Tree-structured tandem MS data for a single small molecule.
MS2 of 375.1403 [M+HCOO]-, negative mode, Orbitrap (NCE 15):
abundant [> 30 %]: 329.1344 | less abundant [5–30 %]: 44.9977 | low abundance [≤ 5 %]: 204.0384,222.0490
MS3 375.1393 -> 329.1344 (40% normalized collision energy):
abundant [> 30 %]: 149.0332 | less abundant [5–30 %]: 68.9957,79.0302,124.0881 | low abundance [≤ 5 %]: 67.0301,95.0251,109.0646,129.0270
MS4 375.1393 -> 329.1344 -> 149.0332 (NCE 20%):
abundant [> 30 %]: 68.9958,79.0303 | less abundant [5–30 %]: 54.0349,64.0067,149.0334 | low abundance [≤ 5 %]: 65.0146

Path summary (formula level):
C14H18F3N6O3- -(CH2O2)-> C13H16F3N6O- -(C8H12N4O)-> C5H4F3N2-
{"formula": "C13H17F3N6O", "smiles": "Cn1nc(C(F)(F)F)cc1CNC(=O)Nc1cn(C)nc1CC"}
